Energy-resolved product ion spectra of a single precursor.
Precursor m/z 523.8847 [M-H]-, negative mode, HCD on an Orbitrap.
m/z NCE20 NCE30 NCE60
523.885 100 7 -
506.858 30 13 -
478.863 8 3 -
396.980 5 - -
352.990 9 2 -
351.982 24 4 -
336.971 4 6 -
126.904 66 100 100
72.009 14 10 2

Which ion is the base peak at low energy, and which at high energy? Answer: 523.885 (C15H12I2NO4-) and 126.904 (I-), respectively.
1. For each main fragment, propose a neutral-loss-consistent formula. 506.858 C15H9I2O4-; 351.982 C14H11INO2-; 126.904 I-; 72.009 C2H2NO2-
2. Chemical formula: C15H13I2NO4
3. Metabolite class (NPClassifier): Amino acids and Peptides; Small peptides
4. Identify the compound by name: 3,3'-Diiodo-L-thyronine
5. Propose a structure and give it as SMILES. NC(Cc1ccc(Oc2ccc(O)c(I)c2)c(I)c1)C(=O)O
6. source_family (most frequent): Hominidae
